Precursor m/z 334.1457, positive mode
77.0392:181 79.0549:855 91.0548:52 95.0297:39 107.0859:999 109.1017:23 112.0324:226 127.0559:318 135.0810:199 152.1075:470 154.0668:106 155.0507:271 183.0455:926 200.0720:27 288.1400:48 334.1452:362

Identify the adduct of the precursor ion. [M+H]+
Theoretical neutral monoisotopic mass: 333.1376
Which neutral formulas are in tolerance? C18H20FNO4 (+2.4 ppm), C10H24FN3O6S (+4.3 ppm), C12H22F3NO6 (-4.5 ppm), C12H21FN5O3P (+5.5 ppm), C15H24FNO4S (-7.8 ppm); 50 CHNOPSFCl formulas within 10 ppm
So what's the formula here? C18H20FNO4
Can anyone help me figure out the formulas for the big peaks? 183.0455 C9H8FO3+; 155.0507 C8H8FO2+; 154.0668 C8H9FNO+; 152.1075 C9H14NO+; 135.0810 C9H11O+; 127.0559 C7H8FO+; 112.0324 C6H5FO+; 107.0859 C8H11+
Propose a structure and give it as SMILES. N(C(=O)C1CC2C=CC1CC2)C(C(=O)O)c1ccc(OC)c(F)c1
MS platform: Bruker timsTOF Pro 2
Collision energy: 20/40/60 eV combined
CCS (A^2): 180.1
